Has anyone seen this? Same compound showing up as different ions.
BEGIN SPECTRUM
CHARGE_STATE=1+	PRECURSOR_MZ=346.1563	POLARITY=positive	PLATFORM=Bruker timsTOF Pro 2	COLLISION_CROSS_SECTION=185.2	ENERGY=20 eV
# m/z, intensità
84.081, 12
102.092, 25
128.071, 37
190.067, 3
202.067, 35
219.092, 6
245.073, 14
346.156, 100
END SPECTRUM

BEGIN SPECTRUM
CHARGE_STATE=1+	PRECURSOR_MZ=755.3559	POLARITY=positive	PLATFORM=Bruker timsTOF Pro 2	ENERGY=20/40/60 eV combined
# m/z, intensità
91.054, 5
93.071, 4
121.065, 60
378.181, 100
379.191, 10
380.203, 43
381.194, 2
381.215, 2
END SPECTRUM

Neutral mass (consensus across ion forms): 377.1752 from 346.1563 as [M+H-CH3OH]+; 377.1743 from 755.3559 as [2M+H]+
1. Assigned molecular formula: C22H23N3O3
2. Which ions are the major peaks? from the [2M+H]+ precursor, 378.181 C22H24N3O3+; 121.065 C8H9O+; 93.071 C7H9+; 91.054 C7H7+
3. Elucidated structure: COc1ccccc1Cn1cnc2cc(C(=O)N3CC4C(CO)C4C3)ccc21
